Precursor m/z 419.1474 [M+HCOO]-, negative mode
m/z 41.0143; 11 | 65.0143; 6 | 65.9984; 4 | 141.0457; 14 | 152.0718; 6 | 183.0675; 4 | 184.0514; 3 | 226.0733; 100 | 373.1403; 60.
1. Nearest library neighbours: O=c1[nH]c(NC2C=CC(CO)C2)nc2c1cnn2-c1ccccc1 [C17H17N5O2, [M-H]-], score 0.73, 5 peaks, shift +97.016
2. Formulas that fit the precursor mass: C20H18N6O2 (+0.2 ppm), C20H26N2OS2 (+1.4 ppm), C10H24FN6O6P (+3.5 ppm); 52 CHNOPSFCl formulas within 5 ppm
3. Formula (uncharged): C20H18N6O2
4. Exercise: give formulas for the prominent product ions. 373.1403 C20H17N6O2-; 226.0733 C11H8N5O-; 183.0675 C10H7N4-; 65.9984 C3NO-; 65.0143 C3HN2-
5. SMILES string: NC(=O)CC(Nc1nc2c(cnn2-c2ccccc2)c(=O)[nH]1)c1ccccc1
6. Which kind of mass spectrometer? Orbitrap ID-X, MSn scans merged into one pseudo-MS2
7. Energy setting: stepped or merged NCE 15/20/40/60
